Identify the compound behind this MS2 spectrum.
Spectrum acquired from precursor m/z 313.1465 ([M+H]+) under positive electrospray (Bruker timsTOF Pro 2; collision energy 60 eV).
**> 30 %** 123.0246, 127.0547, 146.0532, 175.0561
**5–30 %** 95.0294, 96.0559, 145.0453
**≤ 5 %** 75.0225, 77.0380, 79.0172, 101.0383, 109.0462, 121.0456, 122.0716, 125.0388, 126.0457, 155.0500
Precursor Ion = C17H18FN4O+
Fragments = 175.0561 C11H8FO+, 146.0532 C10H7F+, 145.0453 C10H6F+, 127.0547 C10H7+, 95.0294 C6H4F+
Formula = C17H17FN4O
Rdbe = 11
Smiles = Fc1ccccc1-c1ccc(CNC2CCc3ncnn3C2)o1
